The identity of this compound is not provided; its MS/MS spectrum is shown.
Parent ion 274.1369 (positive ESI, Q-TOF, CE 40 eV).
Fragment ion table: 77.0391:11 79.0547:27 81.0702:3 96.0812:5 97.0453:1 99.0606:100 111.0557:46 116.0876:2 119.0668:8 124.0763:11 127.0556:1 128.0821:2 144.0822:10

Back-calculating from [M+H]+, 274.1369 - 1.0073 yields a neutral mass of 273.1296 Da.
Even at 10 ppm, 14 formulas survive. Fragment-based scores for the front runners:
C13H21FNO2P +0.8 ppm, 96%
C12H17F2N3O2 +2.7 ppm, 100%
C15H16FN3O +6.9 ppm, 96%
C15H16FN3O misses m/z 119.0668; C12H17F2N3O2 gets it as C6H9F2+.
Most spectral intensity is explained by C12H17F2N3O2; it sits at +2.7 ppm with RDBE 5.
Main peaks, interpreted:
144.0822 C7H11FNO+, loss of C5H7FN2O
119.0668 C6H9F2+, loss of C6H9N3O2
111.0557 C5H7N2O+, loss of C7H11F2NO
99.0606 C6H8F+, loss of C6H10FN3O2
96.0812 C6H10N+, loss of C6H8F2N2O2
79.0547 C6H7+, loss of C6H11F2N3O2
77.0391 C6H5+, loss of C6H13F2N3O2
Annotation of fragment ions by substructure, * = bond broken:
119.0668 *C1CCC(F)(F)CC1
111.0557 *CCc1nc(C)no1
Identified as Cc1noc(CCNC(=O)C2CCC(F)(F)CC2)n1 (molecular formula C12H17F2N3O2).
